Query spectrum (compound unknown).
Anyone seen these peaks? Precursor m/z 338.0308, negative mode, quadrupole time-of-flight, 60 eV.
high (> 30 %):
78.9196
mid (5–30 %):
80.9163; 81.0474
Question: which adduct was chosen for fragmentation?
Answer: [M-H]-
Question: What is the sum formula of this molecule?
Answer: C14H15BrFN3O
Question: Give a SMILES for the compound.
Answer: Fc1ccc(C2CN(Cc3c[nH]cn3)CCO2)cc1Br
